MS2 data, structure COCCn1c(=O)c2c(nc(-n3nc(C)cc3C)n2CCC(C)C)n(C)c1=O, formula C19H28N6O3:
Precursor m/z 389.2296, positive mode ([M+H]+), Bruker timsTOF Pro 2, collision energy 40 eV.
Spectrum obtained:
287.127 : 999, 357.205 : 210, 190.110 : 76, 243.136 : 68, 246.101 : 52, 163.099 : 42, 245.116 : 41, 260.116 : 40, 202.109 : 37, 216.123 : 28, 218.105 : 28, 177.078 : 24, 259.131 : 24, 215.106 : 22
CCS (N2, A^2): 193.0
